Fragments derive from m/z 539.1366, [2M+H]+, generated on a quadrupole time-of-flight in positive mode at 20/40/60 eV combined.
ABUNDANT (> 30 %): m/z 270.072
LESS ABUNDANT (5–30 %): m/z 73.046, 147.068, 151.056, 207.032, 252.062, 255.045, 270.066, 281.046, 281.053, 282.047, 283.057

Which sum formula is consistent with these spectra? C11H12FN3O2S. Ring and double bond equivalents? 7. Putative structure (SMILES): CS(=O)c1nncn1CCOc1ccc(F)cc1.
